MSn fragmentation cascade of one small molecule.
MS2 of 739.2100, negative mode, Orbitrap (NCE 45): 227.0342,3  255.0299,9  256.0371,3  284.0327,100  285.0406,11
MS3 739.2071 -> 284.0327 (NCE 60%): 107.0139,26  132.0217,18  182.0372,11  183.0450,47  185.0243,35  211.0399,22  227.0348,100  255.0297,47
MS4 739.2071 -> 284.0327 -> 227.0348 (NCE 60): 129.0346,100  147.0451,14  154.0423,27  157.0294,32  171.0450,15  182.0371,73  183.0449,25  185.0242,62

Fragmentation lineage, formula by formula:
C33H39O19- -(C18H31O13)-> C15H8O6-
Adduct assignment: [M-H]-
What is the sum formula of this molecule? C33H40O19
Identify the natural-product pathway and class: Shikimates and Phenylpropanoids / Flavonoids / Flavonols
Suggested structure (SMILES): CC1OC(OCC2OC(Oc3c(-c4ccc(O)cc4)oc4cc(O)cc(O)c4c3=O)C(OC3OC(C)C(O)C(O)C3O)C(O)C2O)C(O)C(O)C1O
What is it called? Clitorin
